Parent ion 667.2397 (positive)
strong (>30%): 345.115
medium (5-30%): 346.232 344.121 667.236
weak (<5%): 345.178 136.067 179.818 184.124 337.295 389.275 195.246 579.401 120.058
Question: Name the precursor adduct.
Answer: [2M+Na]+
Question: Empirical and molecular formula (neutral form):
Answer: C15H16F2N4O2
Question: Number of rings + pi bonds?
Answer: 9
Question: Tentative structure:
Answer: O=C(c1cccc(-c2ncn[nH]2)c1)N1CCC(O)(C(F)F)CC1
Question: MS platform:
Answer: Bruker timsTOF Pro 2
Question: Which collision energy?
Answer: 20 eV
Question: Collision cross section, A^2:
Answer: 264.1
